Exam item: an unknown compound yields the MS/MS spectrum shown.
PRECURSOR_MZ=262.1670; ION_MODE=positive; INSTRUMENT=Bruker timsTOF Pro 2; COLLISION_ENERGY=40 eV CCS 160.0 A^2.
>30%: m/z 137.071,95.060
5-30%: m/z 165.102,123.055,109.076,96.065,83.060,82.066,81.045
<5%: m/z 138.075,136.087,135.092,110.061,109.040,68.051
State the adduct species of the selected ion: [M+H]+
The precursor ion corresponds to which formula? C13H20N5O+
Can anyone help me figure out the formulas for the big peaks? 165.102 C9H13N2O+, 137.071 C7H9N2O+, 109.076 C6H9N2+, 95.060 C5H7N2+, 81.045 C4H5N2+
Write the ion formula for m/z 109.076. C6H9N2+
Formula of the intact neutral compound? C13H19N5O
Functional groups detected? secondary amine, pyrazole
2D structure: Cn1cc(C2OCCCC2NCc2cc[nH]n2)cn1
